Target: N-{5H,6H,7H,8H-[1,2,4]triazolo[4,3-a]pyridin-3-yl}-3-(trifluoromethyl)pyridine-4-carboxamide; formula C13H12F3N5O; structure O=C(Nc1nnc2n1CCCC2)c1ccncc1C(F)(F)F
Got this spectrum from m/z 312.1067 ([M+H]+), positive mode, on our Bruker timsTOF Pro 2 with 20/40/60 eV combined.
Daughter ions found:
m=119.0105 i=0.07
m=123.0305 i=0.15 <C4H3N4O+>
m=124.0384 i=0.04
m=126.0155 i=0.05 <C6H2F2N+>
m=128.0311 i=0.03 <C6H4F2N+>
m=131.0245 i=0.06
m=135.0357 i=0.03
m=137.0463 i=0.04 <C5H5N4O+>
m=146.0217 i=0.30 <C6H3F3N+>
m=148.0374 i=0.32 <C6H5F3N+>
m=151.0309 i=0.07 <C7H4FN2O+>
m=165.0779 i=0.72 <C7H9N4O+>
m=174.0167 i=0.14 <C7H3F3NO+>
m=190.0419 i=0.04
m=202.0415 i=0.07
m=203.0496 i=0.05
m=231.0556 i=0.04 <C10H6FN5O+>
m=272.0946 i=0.48 <C13H11FN5O+>
m=292.1007 i=0.25 <C13H12F2N5O+>
m=312.1072 i=1.00 <C13H13F3N5O+>
CCS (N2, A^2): 162.6
